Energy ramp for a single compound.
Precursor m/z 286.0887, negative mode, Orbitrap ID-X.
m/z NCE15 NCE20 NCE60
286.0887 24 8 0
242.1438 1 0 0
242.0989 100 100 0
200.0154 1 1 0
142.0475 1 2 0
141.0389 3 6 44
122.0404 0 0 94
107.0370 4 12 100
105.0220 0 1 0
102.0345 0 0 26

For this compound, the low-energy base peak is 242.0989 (C12H14F2NO2-) and the high-energy base peak is 107.0370 (C6H5NO-).
Adduct	[M-H]-
Fragments	242.0989 C12H14F2NO2-, 141.0389 C7H5F2N-, 122.0404 C7H5FN-, 107.0370 C6H5NO-, 102.0345 C7H4N-
Formula	C13H15F2NO4
Name	2-(4-((tert-Butoxycarbonyl)amino)phenyl)-2,2-difluoroacetic acid
Smiles	CC(C)(C)OC(=O)Nc1ccc(C(F)(F)C(=O)O)cc1
